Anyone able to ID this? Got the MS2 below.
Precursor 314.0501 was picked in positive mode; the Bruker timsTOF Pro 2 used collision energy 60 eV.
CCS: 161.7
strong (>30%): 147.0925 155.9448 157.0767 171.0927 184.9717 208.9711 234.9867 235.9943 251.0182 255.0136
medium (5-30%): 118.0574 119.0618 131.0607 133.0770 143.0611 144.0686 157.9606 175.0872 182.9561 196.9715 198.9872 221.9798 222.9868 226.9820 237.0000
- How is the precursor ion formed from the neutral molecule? [M+H]+
- The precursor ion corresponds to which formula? C12H17BrN3O2+
- Chemical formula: C12H16BrN3O2
- What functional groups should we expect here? amide, alcohol, aniline nitrogen, pyridine, piperidine, aryl bromide
- Any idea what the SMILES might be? NC(=O)CC1(O)CCCN(c2cncc(Br)c2)C1
- Can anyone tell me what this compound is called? 2-[1-(5-bromopyridin-3-yl)-3-hydroxypiperidin-3-yl]acetamide
